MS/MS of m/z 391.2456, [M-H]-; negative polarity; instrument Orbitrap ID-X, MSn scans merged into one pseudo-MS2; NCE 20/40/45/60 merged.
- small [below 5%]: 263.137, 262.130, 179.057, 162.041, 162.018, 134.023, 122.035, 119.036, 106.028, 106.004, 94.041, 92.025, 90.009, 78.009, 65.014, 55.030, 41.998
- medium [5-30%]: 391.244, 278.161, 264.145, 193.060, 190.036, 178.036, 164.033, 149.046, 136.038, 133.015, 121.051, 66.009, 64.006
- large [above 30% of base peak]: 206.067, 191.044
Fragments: 278.161 C13H20N5O2-, 264.145 C12H18N5O2-, 206.067 C8H8N5O2-, 193.060 C7H7N5O2-, 191.044 C7H5N5O2-, 190.036 C7H4N5O2-, 162.041 C6H4N5O-, 149.046 C6H5N4O-
Diagnostic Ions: 41.998 = cyanate
Formula: C19H32N6O3
Rdbe: 7
Class: Imidazopyrimidines / Purines and purine derivatives
Groups: amide; imidazole; pyrimidine
Smiles: CC(C)CCNC(=O)Cn1c(NCCC(C)C)nc2c1c(=O)n(C)c(=O)n2C
